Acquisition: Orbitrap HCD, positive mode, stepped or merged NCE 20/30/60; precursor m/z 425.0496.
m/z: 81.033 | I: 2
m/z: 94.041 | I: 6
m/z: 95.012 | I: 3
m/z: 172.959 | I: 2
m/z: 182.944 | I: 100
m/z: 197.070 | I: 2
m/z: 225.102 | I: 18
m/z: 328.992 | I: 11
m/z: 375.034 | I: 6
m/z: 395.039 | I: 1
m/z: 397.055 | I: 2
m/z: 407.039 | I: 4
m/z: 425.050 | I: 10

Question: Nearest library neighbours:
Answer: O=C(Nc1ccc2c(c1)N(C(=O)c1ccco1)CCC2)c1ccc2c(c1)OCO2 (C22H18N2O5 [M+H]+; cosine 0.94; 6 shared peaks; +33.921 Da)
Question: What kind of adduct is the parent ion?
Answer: [M+H]+
Question: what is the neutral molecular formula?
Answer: C21H17BrN2O3
Question: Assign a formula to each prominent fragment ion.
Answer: 328.992 C15H10BrN2O2+, 225.102 C14H13N2O+, 182.944 C7H4BrO+
Question: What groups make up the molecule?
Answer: amide; benzene ring; furan; aryl bromide
Question: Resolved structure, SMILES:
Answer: O=C(Nc1ccc2c(c1)N(C(=O)c1ccco1)CCC2)c1ccccc1Br
